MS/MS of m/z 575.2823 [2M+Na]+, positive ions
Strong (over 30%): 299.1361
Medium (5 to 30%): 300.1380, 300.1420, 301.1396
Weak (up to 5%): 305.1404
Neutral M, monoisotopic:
276.1474
Molecular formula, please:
C15H20N2O3
MS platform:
Bruker timsTOF Pro 2
Energy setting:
20/40/60 eV combined
CCS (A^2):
233.4
